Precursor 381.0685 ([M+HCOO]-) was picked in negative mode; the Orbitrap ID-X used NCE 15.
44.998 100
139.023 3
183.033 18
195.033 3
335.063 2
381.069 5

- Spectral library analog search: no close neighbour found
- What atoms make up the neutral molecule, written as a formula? C16H17ClN2O2S
- Best-matching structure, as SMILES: CC(=O)c1ccc(CCNC(=O)NCc2ccc(Cl)cc2)s1
